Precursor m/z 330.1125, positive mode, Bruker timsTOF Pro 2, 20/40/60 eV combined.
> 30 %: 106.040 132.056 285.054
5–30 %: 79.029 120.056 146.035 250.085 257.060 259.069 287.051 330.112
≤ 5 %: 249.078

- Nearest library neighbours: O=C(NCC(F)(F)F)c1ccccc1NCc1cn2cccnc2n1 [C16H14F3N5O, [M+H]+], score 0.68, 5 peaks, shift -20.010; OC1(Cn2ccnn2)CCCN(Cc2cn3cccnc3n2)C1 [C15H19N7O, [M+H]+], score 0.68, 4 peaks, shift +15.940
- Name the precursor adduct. [M+H]+
- Calculate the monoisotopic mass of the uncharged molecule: 329.1043
- What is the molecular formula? C16H16ClN5O
- Proposed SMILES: CCNC(=O)c1cc(Cl)ccc1NCc1cn2cccnc2n1
